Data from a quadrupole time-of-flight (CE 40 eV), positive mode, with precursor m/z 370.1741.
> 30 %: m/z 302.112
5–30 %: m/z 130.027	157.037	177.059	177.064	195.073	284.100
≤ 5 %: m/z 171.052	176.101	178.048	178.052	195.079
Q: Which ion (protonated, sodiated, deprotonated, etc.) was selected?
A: [M+Na]+
Q: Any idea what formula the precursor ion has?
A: C18H25N3NaO4+
Q: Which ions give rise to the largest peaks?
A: 302.112 C13H17N3NaO4+, 195.073 C7H12N2NaO3+, 130.027 C6H5NNaO+
Q: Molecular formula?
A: C18H25N3O4
Q: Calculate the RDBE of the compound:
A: 8
Q: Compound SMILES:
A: CC(=O)N1CCOCC1C(=O)NCc1cccnc1OC1CCCC1
